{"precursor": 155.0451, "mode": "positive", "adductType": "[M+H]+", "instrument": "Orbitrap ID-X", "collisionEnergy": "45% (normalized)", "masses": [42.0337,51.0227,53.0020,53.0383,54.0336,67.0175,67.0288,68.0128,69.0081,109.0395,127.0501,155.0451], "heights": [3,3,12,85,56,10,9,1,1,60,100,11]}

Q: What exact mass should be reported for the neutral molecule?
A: 154.0378
Q: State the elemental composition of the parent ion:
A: C6H7N2O3+
Q: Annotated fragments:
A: 127.0501 C5H7N2O2+, 109.0395 C5H5N2O+, 67.0288 C3H3N2+
Q: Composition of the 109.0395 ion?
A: C5H5N2O+
Q: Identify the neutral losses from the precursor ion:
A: CO (carbon monoxide) to 127.0501, CH2O2 (formic acid (or H2O + CO)) to 109.0395
Q: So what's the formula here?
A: C6H6N2O3
Q: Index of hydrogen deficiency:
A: 5
Q: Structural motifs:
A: carboxylic acid
Q: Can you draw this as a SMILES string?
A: Cc1cc(=O)c(C(=O)O)n[nH]1
